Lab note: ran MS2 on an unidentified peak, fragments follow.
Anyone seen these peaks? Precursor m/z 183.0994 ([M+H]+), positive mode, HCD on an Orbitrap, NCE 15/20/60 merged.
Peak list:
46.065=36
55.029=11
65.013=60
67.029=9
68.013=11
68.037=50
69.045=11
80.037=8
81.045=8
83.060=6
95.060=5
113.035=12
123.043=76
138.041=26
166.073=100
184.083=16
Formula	C6H10N6O
Smiles	CN(C)N=Nc1nc[nH]c1C(N)=O
Name	dacarbazine
